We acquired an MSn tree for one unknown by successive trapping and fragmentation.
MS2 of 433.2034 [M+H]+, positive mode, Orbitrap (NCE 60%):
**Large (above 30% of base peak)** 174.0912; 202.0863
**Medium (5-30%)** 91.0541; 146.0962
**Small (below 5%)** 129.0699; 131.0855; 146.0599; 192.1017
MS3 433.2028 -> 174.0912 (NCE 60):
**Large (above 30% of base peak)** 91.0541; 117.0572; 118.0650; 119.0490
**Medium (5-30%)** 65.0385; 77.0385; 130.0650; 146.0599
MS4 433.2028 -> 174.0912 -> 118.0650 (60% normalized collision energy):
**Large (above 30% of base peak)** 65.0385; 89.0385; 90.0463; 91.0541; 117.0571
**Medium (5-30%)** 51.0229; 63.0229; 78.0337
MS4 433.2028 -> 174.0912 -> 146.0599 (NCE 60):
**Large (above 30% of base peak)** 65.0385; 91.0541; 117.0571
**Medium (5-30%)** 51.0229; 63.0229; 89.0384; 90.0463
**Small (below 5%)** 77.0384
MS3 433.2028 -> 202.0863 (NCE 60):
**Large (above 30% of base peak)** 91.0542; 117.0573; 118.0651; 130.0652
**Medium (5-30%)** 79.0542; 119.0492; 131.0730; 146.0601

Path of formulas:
C25H26FN4O2+ -(C14H14FN3O)-> C11H12NO+ -(C3H4O)-> C8H8N+
C25H26FN4O2+ -(C14H14FN3O)-> C11H12NO+ -(C2H4)-> C9H8NO+
C25H26FN4O2+ -(C13H14FN3)-> C12H12NO2+
formula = C25H25FN4O2
smiles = Cc1ccc(C(=O)N2CCCn3nc(-c4ccc(F)cc4)cc3C2)cc1N1CCCC1=O
